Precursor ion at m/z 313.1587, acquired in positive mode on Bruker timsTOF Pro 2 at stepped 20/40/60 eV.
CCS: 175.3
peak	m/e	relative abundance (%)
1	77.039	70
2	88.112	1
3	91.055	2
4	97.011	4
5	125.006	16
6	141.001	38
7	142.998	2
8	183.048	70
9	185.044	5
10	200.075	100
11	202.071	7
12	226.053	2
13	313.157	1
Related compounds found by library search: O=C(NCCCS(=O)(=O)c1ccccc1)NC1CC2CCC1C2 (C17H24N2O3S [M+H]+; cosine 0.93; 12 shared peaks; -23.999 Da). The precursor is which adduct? [M+H]+. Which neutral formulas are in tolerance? C23H20O (0.0 ppm), C15H24N2O3S (+2.1 ppm), C9H25N6O2PS (+5.4 ppm), C15H21FN2O4 (+9.3 ppm), C10H22F2N6OS (-9.5 ppm); 35 CHNOPSFCl formulas within 10 ppm. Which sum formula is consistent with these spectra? C15H24N2O3S. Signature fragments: 77.039 = phenyl. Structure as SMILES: CC(C)C(C)NC(=O)NCCCS(=O)(=O)c1ccccc1. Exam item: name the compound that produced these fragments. 1-[3-(benzenesulfonyl)propyl]-3-(3-methylbutan-2-yl)urea.
